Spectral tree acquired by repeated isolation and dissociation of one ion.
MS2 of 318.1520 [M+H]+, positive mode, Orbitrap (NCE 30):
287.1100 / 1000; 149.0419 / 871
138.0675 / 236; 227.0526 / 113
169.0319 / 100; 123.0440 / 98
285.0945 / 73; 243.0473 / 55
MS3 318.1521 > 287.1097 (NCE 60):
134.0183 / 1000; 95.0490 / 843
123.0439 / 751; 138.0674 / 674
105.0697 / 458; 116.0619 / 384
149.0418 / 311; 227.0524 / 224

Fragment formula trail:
C18H24NO2S+ -(CH5N)-> C17H19O2S+
Formula: C18H23NO2S
Smiles: O(C)c1cc(Sc2ccccc2CC(C)NC)ccc1OC
